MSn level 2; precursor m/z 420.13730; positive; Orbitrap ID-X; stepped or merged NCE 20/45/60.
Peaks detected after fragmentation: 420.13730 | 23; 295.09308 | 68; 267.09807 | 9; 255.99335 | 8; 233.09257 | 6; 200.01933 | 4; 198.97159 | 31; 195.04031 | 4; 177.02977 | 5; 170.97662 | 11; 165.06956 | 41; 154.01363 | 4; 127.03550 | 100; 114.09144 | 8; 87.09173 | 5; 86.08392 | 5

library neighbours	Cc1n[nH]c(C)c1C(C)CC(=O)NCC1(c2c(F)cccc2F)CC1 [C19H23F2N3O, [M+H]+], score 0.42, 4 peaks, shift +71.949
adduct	[M+H]+
formula	C20H19F2N3O5
fragments	233.09257 C12H13N2O3+; 195.04031 C8H7N2O4+; 177.02977 C8H5N2O3+; 127.03550 C7H5F2+; 114.09144 C6H12NO+
name	Dolutegravir
smiles	CC1CCOC2Cn3cc(C(=O)NCc4ccc(F)cc4F)c(=O)c(O)c3C(=O)N12
